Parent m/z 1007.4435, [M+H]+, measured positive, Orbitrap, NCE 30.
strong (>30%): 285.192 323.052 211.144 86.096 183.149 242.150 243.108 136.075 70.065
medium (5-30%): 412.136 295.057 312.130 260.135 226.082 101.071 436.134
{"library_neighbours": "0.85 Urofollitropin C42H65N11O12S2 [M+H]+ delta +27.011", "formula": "C43H66N12O12S2", "class": "Carboxylic acids and derivatives / Amino acids, peptides, and analogues", "smiles": "CCC(C)C1NC(=O)C(Cc2ccc(O)cc2)NC(=O)C(N)CSSCC(C(=O)N2CCCC2C(=O)NC(CC(C)C)C(=O)NCC(N)=O)NC(=O)C(CC(N)=O)NC(=O)C(CCC(N)=O)NC1=O", "name": "oxystin", "reported_from": "Oxystelma esculentum"}
